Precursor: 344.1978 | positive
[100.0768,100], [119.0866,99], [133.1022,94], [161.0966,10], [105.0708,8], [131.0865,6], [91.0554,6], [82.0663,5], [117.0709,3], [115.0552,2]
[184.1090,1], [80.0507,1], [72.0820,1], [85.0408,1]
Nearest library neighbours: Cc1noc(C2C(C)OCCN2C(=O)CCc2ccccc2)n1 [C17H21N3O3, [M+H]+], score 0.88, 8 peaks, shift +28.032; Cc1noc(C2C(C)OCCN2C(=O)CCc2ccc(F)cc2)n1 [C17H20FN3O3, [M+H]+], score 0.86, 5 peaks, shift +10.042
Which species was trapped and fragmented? [M+H]+
Formula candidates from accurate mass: C13H31Cl2N5O (-0.1 ppm), C16H26FN3O4 (-0.6 ppm), C19H25N3O3 (+2.7 ppm), C17H27F2N3S (+3.3 ppm); 40 CHNOPSFCl formulas within 10 ppm
Assigned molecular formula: C19H25N3O3
Detected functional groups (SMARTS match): amide, benzene ring, morpholine
Annotated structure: Cc1cc(C)cc(CCC(=O)N2CCOC(C)C2c2nc(C)no2)c1
MS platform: Bruker timsTOF Pro 2
CE: 40 eV
Collision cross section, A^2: 174.2
